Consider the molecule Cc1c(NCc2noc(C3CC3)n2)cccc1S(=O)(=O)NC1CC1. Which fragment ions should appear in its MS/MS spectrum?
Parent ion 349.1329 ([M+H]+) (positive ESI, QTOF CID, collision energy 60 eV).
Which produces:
<m_z>91.0549 104.0501 106.0658 116.0521 117.0571 118.0647 119.0721 132.0706 133.0775 143.0637 159.0900 160.0878</m_z>
<int>70 100 38 35 37 88 58 44 56 87 36 65</int>
<annotation>"C7H7+" "C7H6N+" "C7H8N+" "" "C8H7N+" "C8H8N+" "" "" "" "C6H11N2S+" "" "C9H10N3+"</annotation>
CCS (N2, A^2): 183.2
